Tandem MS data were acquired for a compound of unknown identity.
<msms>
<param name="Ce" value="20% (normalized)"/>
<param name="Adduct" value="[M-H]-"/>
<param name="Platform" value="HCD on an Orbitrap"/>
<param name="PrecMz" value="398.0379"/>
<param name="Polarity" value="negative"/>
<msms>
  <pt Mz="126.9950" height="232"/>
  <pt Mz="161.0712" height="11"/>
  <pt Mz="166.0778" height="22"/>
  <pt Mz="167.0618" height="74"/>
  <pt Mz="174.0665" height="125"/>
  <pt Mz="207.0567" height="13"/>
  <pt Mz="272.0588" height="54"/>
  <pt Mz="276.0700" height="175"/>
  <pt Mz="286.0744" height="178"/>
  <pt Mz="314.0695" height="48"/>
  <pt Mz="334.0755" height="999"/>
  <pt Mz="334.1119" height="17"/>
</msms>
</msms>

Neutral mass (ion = [M-H]-): 398.0379 + 1.0073 = 399.0452 Da.
110 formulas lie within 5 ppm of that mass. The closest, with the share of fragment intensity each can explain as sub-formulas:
C15H15FN3O5PS -0.6 ppm, 99%
C14H11F2N5O5S +0.7 ppm, 99%
C16H15ClFN3O4S -1.0 ppm, 99%
C10H16ClFN7O3PS +1.6 ppm, 99%
C9H14F5N5O3S2 -1.6 ppm, 99%
Explained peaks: C16H15ClFN3O4S ties C14H11F2N5O5S. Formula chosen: C16H15ClFN3O4S (-1.0 ppm, RDBE 10).
Working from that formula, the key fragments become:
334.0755 C16H14ClFN3O2-, loss of sulfur dioxide (O2S)
314.0695 C16H13ClN3O2-, loss of FHO2S
286.0744 C15H13ClN3O-, loss of CHFO3S
174.0665 C9H8N3O-, loss of C7H6ClFO3S
Everything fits CN1c2cc(F)c(NC(=O)COc3ccc(Cl)cc3)cc2N(C)S1(=O)=O, a C16H15ClFN3O4S molecule.
